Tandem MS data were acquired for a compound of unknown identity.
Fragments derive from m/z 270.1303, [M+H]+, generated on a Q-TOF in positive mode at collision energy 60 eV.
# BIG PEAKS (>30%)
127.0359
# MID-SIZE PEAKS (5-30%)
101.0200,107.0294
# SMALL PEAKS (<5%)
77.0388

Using [M+H]+, the arithmetic 270.1303 - 1.0073 gives 269.1230 Da for M.
Entry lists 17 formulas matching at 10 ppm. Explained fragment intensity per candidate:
C14H17F2NO2 +1.1 ppm, 100%
C9H15N7O3 -2.3 ppm, 93%
C7H20N5O4P -8.4 ppm, 91%
The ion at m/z 107.0294 discriminates the candidates: C14H17F2NO2 gives C7H4F+, while C9H15N7O3 offers no subformula.
Fragment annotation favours C14H17F2NO2, with a +1.1 ppm error and RDBE of 6.
Going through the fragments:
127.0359 C7H5F2+, loss of C7H13NO2
107.0294 C7H4F+, loss of C7H14FNO2
Interpreted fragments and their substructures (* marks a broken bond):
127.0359 *C(*)c1cc(F)ccc1F
Formula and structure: C14H17F2NO2; CCC(NC(=O)C1CCOC1)c1cc(F)ccc1F
